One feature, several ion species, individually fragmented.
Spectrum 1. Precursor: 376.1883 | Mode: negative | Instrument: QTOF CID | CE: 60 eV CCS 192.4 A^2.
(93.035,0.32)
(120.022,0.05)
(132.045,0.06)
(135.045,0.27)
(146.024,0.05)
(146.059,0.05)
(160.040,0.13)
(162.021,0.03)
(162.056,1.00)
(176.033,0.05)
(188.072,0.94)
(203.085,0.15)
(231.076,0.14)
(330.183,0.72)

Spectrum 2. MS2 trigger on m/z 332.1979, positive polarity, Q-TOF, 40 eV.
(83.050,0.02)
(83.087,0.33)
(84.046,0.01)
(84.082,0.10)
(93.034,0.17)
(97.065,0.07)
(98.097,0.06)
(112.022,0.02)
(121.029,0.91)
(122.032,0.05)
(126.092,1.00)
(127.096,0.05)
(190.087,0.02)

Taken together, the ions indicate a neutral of 331.1901 from 376.1883 as [M+HCOO]-, 331.1906 from 332.1979 as [M+H]+.
{"formula": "C18H25N3O3", "fragments": "from the [M+H]+ precursor, 126.092 C7H12NO+; 121.029 C7H5O2+; 93.034 C6H5O+; 84.082 C5H10N+; 83.087 C6H11+", "smiles": "CC1CCN(C(=O)N2CCN(C(=O)c3cccc(O)c3)CC2)CC1", "name": "3-[4-(4-methylpiperidine-1-carbonyl)piperazine-1-carbonyl]phenol"}
